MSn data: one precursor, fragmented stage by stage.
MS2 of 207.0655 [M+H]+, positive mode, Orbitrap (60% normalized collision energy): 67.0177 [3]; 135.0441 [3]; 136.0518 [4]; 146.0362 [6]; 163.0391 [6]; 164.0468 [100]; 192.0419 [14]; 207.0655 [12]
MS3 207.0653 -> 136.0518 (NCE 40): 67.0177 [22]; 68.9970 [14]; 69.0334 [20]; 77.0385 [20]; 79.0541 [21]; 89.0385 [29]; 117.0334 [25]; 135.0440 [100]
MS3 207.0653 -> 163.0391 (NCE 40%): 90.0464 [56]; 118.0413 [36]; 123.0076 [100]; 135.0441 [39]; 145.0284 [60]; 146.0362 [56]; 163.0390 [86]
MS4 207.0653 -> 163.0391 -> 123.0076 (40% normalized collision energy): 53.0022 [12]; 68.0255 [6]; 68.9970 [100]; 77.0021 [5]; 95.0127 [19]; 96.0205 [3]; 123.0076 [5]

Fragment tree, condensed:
C11H11O4+ -(C2H4O)-> C9H7O3+ -(C3H4)-> C6H3O3+
{"formula": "C11H10O4", "np_class": "Polyketides > Chromanes > Chromones", "smiles": "COc1cc(O)c2c(=O)cc(C)oc2c1", "name": "Eugenin", "reported_from": "Syzygium aromaticum, Harrisonia perforata and others"}
